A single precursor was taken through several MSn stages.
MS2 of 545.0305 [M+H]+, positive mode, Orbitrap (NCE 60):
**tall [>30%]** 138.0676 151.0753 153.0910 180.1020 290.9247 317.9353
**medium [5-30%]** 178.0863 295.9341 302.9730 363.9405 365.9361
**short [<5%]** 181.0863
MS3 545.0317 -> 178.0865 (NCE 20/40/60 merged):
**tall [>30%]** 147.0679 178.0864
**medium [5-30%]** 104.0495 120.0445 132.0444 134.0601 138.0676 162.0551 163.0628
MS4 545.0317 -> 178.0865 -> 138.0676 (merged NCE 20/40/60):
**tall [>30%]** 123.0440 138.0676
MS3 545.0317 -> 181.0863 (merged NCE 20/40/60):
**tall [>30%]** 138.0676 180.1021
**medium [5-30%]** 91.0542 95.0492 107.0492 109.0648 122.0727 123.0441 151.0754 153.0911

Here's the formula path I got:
C23H18Cl2F3N2O4S+ -(C13H6Cl2F3NO2S)-> C10H12NO2+ -(C2H2N)-> C8H10O2+
Question: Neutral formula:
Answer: C23H17Cl2F3N2O4S
Question: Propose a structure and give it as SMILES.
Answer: COc1cc2c(cc1OC)CN(C(=O)c1c(Sc3c(Cl)cccc3Cl)cc(C(F)(F)F)[nH]c1=O)C2
